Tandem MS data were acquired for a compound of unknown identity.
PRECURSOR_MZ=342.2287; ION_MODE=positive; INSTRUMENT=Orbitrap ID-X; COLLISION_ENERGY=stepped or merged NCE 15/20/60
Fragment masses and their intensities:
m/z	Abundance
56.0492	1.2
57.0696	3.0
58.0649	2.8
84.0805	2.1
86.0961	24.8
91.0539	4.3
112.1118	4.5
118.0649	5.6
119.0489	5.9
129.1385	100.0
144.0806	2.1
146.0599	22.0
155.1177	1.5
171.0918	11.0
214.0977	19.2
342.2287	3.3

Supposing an [M+H]+ ion, M works out to 342.2287 - 1.0073 = 341.2214 Da.
Candidate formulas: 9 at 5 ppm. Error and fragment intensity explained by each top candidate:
C19H27N5O -0.4 ppm, 100%
C11H29ClFN9 -1.2 ppm, 86%
C11H31N7O3S +1.5 ppm, 75%
C16H28FN5O2 -3.8 ppm, 74%
Unlike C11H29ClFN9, C19H27N5O can explain m/z 155.1177, namely as C8H15N2O+.
Selected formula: C19H27N5O (error -0.4 ppm, RDBE 9).
Peak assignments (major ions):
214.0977 C12H12N3O+, loss of C7H16N2
171.0918 C11H11N2+, loss of C8H17N3O
146.0599 C9H8NO+, loss of C10H20N4
129.1385 C7H17N2+, loss of C12H11N3O
119.0489 C8H7O+, loss of C11H21N5
118.0649 C8H8N+, loss of C11H20N4O
86.0961 C5H12N+, loss of C14H16N4O
Substructures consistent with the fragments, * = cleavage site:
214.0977 *C(=O)NCc1ccccc1Cn1cccn1
171.0918 *Cc1ccccc1Cn1cccn1
146.0599 *Cc1ccccc1CNC(*)=O
129.1385 *N1CCCNC(C)(C)C1
With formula C19H27N5O, the structure that explains the spectrum is N1(C(=O)NCc2ccccc2Cn2cccn2)CCCNC(C)(C)C1.
